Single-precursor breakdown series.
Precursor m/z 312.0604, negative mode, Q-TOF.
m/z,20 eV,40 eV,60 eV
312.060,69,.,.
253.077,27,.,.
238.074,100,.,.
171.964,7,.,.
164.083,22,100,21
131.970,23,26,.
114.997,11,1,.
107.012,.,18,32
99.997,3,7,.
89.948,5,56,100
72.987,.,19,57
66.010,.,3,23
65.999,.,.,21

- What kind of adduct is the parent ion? [M-H]-
- Based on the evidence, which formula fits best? C11H15N5O2S2
- Assigned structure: CC(C)(C)c1cc(NC(=O)CSc2nnc(N)s2)on1
